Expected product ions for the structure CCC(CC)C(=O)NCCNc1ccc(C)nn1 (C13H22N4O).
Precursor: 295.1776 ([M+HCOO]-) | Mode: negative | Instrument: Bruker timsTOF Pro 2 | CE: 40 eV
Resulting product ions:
93.046=8;108.055=100;114.092=12;134.075=10;151.099=25;249.175=9
